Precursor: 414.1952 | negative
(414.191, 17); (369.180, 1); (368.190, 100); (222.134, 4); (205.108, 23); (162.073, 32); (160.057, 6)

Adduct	[M+HCOO]-
Formula	C20H24FN5O
Precursor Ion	C21H25FN5O3-
Rdbe	11
Smiles	Cn1cc(N2CCCC(NC(=O)NC3C4Cc5cc(F)ccc5C43)C2)cn1
Instrument	Bruker timsTOF Pro 2
Collision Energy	stepped 20/40/60 eV
Ccs	219.2
